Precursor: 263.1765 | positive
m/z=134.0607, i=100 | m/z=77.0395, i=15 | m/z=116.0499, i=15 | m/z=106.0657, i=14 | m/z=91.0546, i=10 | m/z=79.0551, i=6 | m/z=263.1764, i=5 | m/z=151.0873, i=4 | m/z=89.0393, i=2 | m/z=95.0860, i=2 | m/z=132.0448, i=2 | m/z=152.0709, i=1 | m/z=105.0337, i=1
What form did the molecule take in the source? [M+H]+. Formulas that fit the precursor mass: C13H27O3P (-2.1 ppm), C15H22N2O2 (+4.2 ppm), C12H26N2O2S (-8.7 ppm); 8 CHNOPSFCl formulas within 10 ppm. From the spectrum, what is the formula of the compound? C15H22N2O2. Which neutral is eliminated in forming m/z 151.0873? C7H12O. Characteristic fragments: 77.0395 = phenyl. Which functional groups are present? amide; aniline nitrogen; benzene ring. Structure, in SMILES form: CNc1ccccc1C(=O)NC1CCOC(C)(C)C1. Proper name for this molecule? N-(2,2-dimethyloxan-4-yl)-2-(methylamino)benzamide. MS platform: Bruker timsTOF Pro 2. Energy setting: 20/40/60 eV combined.
